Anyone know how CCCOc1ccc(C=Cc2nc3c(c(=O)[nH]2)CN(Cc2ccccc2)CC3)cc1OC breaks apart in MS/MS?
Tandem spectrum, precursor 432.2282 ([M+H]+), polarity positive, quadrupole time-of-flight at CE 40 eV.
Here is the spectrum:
abundant, 30-100%: 91.0546 [C7H7+], 271.1084 [C15H15N2O3+], 313.1550 [C18H21N2O3+]
less abundant, 5-30%: 120.0813 [C8H10N+]
low abundance, 0-5%: 241.0959 [C14H13N2O2+], 256.0840, 269.0916 [C15H13N2O3+], 327.1709 [C19H23N2O3+], 340.1664 [C19H22N3O3+]
